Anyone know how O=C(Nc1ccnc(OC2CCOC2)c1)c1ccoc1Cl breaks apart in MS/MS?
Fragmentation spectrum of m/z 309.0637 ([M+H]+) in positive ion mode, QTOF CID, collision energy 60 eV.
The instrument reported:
72.9849,16%(C3H2Cl+) 86.9639,25% 93.0457,2% 94.0294,35%(C5H4NO+) 100.9795,6%(C4H2ClO+) 111.0562,4%(C5H7N2O+) 112.0398,21%(C5H6NO2+) 127.9901,3%(C5H3ClNO+) 128.9743,100%(C5H2ClO2+) 148.0402,3%(C8H6NO2+) 157.0397,3%(C9H5N2O+) 175.0508,2%(C9H7N2O2+)
